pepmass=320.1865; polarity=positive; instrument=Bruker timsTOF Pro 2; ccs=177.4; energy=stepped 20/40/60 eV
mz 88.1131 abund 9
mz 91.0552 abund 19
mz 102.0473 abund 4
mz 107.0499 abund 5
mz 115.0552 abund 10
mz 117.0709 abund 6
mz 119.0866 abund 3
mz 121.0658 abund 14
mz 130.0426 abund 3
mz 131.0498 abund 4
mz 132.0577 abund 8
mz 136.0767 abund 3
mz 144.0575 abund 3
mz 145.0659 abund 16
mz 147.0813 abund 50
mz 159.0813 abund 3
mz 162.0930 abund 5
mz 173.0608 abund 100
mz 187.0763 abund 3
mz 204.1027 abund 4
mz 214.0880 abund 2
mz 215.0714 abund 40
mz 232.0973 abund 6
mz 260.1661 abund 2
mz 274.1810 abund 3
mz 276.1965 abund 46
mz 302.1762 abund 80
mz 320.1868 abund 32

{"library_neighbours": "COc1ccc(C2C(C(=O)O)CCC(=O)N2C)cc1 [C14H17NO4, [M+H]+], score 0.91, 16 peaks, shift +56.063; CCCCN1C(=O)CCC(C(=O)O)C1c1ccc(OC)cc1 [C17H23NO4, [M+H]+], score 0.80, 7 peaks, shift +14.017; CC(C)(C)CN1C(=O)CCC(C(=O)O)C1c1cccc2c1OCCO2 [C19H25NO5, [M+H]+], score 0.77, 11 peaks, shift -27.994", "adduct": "[M+H]+", "neutral_mass": "319.1784", "formula": "C18H25NO4", "diagnostic_ions": "91.0552 = benzyl/tropylium", "smiles": "COc1ccc(C2C(C(=O)O)CCC(=O)N2CC(C)(C)C)cc1"}
